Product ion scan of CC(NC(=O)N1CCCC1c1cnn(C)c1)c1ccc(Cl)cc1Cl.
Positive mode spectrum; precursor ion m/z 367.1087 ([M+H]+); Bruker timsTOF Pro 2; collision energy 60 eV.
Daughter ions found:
+++ 30-100%: 70.066 [C4H8N+]
++ 5-30%: 102.046 [C8H6+]; 137.016 [C8H6Cl+]; 172.993 [C8H7Cl2+]
+ 0-5%: 94.066 [C6H8N+]; 101.038 [C8H5+]; 103.055 [C8H7+]; 135.090 [C8H11N2+]; 138.025
